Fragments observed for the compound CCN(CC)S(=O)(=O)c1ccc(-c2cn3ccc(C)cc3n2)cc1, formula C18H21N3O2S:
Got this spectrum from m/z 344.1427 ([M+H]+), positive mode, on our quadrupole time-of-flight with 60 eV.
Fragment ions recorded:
92.0495 / 16; 180.0809 / 6; 181.0849 / 3; 182.0865 / 9; 193.0766 / 4 (C13H9N2+); 206.0839 / 6 (C14H10N2+); 207.0923 / 87 (C14H11N2+); 208.0998 / 100 (C14H12N2+)
CCS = 189.0
